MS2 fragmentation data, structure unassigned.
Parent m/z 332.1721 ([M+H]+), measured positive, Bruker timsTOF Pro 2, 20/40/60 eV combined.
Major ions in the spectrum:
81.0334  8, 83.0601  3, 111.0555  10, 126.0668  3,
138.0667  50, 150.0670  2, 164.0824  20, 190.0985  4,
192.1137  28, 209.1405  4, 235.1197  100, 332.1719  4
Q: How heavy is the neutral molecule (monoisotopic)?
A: 331.1644
Q: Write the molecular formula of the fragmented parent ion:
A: C16H22N5O3+
Q: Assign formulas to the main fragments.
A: 235.1197 C11H15N4O2+, 209.1405 C10H17N4O+, 192.1137 C10H14N3O+, 190.0985 C10H12N3O+, 164.0824 C8H10N3O+, 138.0667 C6H8N3O+, 111.0555 C5H7N2O+, 81.0334 C5H5O+
Q: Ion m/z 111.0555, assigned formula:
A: C5H7N2O+
Q: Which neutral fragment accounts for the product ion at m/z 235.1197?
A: C5H7NO
Q: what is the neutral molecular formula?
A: C16H21N5O3
Q: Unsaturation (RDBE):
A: 9
Q: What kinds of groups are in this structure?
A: urea; piperidine; furan
Q: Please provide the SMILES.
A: O=c1c(N2CCC(NC(=O)NCc3ccoc3)CC2)nccn1C
